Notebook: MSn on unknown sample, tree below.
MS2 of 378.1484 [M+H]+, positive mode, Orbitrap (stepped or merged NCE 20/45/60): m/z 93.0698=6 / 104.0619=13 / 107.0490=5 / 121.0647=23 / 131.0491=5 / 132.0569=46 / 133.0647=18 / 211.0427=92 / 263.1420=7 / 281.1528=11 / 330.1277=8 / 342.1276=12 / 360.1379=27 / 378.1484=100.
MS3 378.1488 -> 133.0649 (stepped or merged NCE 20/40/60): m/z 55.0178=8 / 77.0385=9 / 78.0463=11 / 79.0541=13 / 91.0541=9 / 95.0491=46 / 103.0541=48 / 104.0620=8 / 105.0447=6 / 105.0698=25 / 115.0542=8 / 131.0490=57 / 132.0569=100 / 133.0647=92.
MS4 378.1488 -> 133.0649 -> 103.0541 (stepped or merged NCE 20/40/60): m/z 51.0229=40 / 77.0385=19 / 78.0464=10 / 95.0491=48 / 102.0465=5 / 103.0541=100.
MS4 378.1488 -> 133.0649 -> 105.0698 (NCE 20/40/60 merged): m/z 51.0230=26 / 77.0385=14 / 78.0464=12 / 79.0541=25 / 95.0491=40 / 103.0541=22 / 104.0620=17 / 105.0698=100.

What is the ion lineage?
C18H24N3O4S+ -(C9H15N3O3S)-> C9H9O+ -(CH2O)-> C8H7+
C18H24N3O4S+ -(C9H15N3O3S)-> C9H9O+ -(CO)-> C8H9+
1. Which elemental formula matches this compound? C18H23N3O4S
2. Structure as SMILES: CCc1ccc(S(C)(=O)=O)cc1C(=O)Nc1cc(C2CCOCC2)[nH]n1
